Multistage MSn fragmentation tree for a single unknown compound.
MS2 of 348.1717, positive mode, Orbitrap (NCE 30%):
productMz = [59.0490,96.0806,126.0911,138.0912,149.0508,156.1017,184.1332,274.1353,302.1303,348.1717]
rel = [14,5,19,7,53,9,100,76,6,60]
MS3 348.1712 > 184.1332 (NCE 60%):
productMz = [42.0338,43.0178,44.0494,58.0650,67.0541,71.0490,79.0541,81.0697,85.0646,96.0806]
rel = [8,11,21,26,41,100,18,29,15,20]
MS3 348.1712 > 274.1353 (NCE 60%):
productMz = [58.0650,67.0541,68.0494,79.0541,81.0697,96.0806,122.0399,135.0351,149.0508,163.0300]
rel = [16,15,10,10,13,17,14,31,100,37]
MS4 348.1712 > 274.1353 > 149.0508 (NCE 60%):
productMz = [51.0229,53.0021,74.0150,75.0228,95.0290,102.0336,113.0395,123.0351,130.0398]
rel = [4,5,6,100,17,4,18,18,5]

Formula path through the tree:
C18H23FN3O3+ -(C8H5FN2O)-> C10H18NO2+
C18H23FN3O3+ -(C3H6O2)-> C15H17FN3O+ -(C7H11NO)-> C8H6FN2+
Question: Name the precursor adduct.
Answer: [M+H]+
Question: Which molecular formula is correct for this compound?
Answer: C18H22FN3O3
Question: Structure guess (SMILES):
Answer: CCOCC(=O)N1CCCC(Cc2nc(-c3ccccc3F)no2)C1
